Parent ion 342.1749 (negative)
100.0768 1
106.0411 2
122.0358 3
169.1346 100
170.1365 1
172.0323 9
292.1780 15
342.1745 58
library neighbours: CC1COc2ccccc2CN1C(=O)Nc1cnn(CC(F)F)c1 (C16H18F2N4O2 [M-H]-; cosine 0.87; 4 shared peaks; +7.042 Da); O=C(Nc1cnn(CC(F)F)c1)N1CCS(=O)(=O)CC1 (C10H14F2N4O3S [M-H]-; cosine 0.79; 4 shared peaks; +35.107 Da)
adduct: [M-H]-
neutral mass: 343.1820
candidate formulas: C15H23F2N5O2 (+0.6 ppm), C14H28ClF2N3O2 (-4.8 ppm), C10H26FN7O3S (+5.8 ppm), C15H26FN5OS (-5.9 ppm); 36 CHNOPSFCl formulas within 10 ppm
formula: C15H23F2N5O2
fragments: 292.1780 C14H22N5O2-; 172.0323 C6H4F2N3O-; 169.1346 C9H17N2O-; 122.0358 C5H4N3O-
smiles: c1(CNC(=O)N2CCN(C(=O)C(C)(C)C)CC2)nccn1C(F)F
instrument: Bruker timsTOF Pro 2
collision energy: 20 eV
ccs: 184.0
